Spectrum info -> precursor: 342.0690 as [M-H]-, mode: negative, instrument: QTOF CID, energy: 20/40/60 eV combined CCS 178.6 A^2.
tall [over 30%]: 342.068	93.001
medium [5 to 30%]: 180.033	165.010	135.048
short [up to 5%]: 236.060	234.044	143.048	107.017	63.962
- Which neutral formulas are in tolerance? C9H15F2N5O5S (+0.2 ppm), C14H18ClN3O3S (+1.6 ppm), C10H14N7O5P (-9.1 ppm); 95 CHNOPSFCl formulas within 10 ppm
- Formula: C14H18ClN3O3S
- Proposed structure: CC(C)S(=O)(=O)C(C)C(=O)Nc1nc2cc(Cl)ccc2n1C
